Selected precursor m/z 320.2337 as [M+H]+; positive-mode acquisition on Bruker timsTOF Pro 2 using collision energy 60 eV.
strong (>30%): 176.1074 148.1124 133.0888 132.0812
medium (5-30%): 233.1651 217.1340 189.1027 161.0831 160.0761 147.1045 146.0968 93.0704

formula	C18H29N3O2
smiles	CCc1nc(C(C)C)ccc1C(=O)N(C)CCN1CCOCC1
name	2-ethyl-N-methyl-N-[2-(morpholin-4-yl)ethyl]-6-(propan-2-yl)pyridine-3-carboxamide
